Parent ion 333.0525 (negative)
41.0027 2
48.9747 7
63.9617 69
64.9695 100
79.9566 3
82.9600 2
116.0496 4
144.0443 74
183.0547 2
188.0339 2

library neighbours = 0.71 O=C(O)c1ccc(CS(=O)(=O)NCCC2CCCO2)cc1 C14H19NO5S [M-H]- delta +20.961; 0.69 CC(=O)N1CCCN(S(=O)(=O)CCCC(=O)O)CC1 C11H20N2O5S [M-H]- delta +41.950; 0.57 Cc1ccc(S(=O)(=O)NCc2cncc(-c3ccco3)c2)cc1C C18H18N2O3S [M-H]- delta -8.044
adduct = [M-H]-
neutral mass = 334.0599
formula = C13H13F3N2O3S
fragments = 48.9747 HOS-
groups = sulfonamide; pyridine; furan; trifluoromethyl
smiles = O=S(=O)(CCC(F)(F)F)NCc1cncc(-c2ccco2)c1
instrument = Orbitrap ID-X
collision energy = NCE 60
